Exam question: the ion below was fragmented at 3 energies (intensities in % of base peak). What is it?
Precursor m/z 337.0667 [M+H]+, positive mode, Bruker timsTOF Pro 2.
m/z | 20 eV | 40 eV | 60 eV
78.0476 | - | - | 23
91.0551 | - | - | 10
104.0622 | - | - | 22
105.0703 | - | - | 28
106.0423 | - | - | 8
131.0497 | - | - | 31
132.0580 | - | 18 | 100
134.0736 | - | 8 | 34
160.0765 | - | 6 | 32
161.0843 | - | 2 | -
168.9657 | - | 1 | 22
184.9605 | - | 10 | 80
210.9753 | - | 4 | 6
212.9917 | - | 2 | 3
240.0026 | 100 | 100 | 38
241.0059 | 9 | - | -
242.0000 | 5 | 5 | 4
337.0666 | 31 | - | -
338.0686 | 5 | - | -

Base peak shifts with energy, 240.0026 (C10H11BrNO+) first, then 132.0580 (C7H6N3+) at the top of the ramp.
Which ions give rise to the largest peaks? 240.0026 C10H11BrNO+, 184.9605 C7H6BrO+, 168.9657 C7H6Br+, 160.0765 C10H10NO+, 134.0736 C7H8N3+, 132.0580 C7H6N3+, 131.0497 C9H7O+, 105.0703 C8H9+. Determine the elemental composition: C14H17BrN4O. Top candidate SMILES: CCn1ncnc1CN1CCOc2ccc(Br)cc2C1.
